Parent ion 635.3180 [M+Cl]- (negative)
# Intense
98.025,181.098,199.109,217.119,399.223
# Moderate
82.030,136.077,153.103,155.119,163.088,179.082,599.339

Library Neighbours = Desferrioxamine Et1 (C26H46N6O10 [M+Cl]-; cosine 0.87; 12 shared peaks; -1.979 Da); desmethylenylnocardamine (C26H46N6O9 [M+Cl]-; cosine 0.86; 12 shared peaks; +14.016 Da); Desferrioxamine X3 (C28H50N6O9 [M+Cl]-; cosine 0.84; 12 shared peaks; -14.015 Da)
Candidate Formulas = C27H48N6O9 (+0.5 ppm), C33H54F2O3S2 (+0.6 ppm), C28H55ClFN2O6P (+2.6 ppm), C33H49ClF4N2O (+2.7 ppm), C25H53FN6O5S2 (-2.8 ppm); 147 CHNOPSFCl formulas within 5 ppm
Formula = C27H48N6O9
Np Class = Amino acids and Peptides / Oligopeptides / Cyclic peptides
Name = Nocardamine
Smiles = O=C1CCC(=O)N(O)CCCCCNC(=O)CCC(=O)N(O)CCCCCNC(=O)CCC(=O)N(O)CCCCCN1
Instrument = Orbitrap ID-X
Collision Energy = merged NCE 20/30/60
